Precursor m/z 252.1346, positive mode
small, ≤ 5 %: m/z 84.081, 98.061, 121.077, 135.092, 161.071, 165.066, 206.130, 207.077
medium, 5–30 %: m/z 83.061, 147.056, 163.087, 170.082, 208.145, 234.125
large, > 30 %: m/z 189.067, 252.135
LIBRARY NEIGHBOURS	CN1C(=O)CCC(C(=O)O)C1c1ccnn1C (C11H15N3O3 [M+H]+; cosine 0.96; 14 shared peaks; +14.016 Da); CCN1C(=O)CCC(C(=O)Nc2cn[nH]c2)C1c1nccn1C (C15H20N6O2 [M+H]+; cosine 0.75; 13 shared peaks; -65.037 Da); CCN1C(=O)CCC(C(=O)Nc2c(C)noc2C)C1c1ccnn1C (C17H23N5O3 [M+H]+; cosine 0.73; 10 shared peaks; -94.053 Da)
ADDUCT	[M+H]+
FORMULA	C12H17N3O3
FRAGMENTS	234.125 C12H16N3O2+; 208.145 C11H18N3O+; 189.067 C10H9N2O2+; 147.056 C8H7N2O+; 83.061 C4H7N2+
NAME	rac-(2R,3R)-1-ethyl-2-(1-methyl-1H-pyrazol-5-yl)-6-oxopiperidine-3-carboxylic acid
SMILES	CCN1C(=O)CCC(C(=O)O)C1c1ccnn1C
INSTRUMENT	Bruker timsTOF Pro 2
COLLISION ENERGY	20 eV
CCS	155.1
